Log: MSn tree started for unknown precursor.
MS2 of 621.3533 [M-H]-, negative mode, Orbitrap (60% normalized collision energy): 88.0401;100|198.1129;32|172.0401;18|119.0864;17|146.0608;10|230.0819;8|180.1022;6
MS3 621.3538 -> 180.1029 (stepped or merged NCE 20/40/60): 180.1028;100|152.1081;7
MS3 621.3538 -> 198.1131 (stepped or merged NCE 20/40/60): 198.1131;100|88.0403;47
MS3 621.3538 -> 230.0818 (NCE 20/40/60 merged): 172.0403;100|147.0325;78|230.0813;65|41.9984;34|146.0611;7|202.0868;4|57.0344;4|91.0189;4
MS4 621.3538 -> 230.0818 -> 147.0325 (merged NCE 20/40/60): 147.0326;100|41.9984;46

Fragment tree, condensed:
C36H49N2O7- -(C26H35NO5)-> C10H14NO2-
C36H49N2O7- -(C26H33NO4)-> C10H16NO3-
1. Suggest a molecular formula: C36H50N2O7
2. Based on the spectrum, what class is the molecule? Macrolactams
3. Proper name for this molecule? Trienomycin A
4. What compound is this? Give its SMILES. COC1C=CC=CC=CCC(OC(=O)C(C)NC(=O)C2CCCCC2)C(C)C(O)C(C)=CCCc2cc(O)cc(c2)NC(=O)C1
5. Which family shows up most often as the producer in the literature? Streptomycetaceae
